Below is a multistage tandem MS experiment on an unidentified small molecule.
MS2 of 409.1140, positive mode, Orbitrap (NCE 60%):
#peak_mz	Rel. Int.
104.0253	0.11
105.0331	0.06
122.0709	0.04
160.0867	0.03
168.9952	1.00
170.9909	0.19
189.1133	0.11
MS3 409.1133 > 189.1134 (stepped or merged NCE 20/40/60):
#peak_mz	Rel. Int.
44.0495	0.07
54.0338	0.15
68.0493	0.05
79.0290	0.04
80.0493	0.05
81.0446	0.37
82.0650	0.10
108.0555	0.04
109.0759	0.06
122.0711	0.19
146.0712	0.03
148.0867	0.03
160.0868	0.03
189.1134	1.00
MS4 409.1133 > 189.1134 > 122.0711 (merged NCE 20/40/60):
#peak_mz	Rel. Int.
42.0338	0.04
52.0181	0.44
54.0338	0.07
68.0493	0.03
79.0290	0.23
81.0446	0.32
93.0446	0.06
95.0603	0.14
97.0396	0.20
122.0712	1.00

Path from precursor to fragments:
C18H19F2N4O3S+ -(C8H6F2O3S)-> C10H13N4+ -(C4H5N)-> C6H8N3+
{"adduct": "[M+H]+", "formula": "C18H18F2N4O3S", "smiles": "O=C(c1ccccc1S(=O)(=O)C(F)F)N1CC2CN(c3cnccn3)CC2C1"}
